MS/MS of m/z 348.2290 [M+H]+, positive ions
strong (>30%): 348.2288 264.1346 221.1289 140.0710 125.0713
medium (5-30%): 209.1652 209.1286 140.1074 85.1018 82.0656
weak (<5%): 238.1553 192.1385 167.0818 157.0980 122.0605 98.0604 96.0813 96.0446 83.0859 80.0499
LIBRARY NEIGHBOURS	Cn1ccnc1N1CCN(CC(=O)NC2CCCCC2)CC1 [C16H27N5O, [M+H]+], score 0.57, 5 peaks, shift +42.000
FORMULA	C19H29N3O3
FRAGMENTS	264.1346 C13H18N3O3+; 221.1289 C12H17N2O2+; 125.0713 C6H9N2O+
GROUPS	amide; piperidine; pyrrolidine
SMILES	C=C(C)C(C)(C)C(=O)N1CC2C(C1)C2NC(=O)CC(=O)NCC1CC1
INSTRUMENT	Bruker timsTOF Pro 2
COLLISION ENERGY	20 eV
CCS	199.2
